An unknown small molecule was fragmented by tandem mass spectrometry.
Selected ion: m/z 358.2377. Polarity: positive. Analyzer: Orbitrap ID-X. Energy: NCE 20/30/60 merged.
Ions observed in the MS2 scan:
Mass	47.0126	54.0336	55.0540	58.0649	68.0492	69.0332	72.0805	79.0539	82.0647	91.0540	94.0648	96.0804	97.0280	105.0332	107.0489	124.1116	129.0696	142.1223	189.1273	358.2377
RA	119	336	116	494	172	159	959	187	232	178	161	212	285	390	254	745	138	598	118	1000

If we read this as [M+H]+, the neutral should be 358.2377 - 1.0073 = 357.2304 Da.
12 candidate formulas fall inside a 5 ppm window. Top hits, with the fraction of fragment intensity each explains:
C22H31NO3 +0.1 ppm, 100%
C16H32N5O2P +3.0 ppm, 98%
C15H28FN7O2 +4.4 ppm, 98%
C22H31NO3 (+0.1 ppm, RDBE 8) gives the best fit to the product ions.
The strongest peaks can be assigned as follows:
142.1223 C8H16NO+, loss of C14H16O2
124.1116 C8H14N+, loss of C14H18O3
105.0332 C7H5O+, loss of C15H27NO2
97.0280 C5H5O2+, loss of C17H27NO
72.0805 C4H10N+, loss of C18H22O3
58.0649 C3H8N+, loss of C19H24O3
54.0336 C3H4N+, loss of C19H28O3
State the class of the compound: Benzene and substituted derivatives
Identified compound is oxybutynin; C22H31NO3; CCN(CC)CC#CCOC(=O)C(O)(c1ccccc1)C1CCCCC1
WARNING: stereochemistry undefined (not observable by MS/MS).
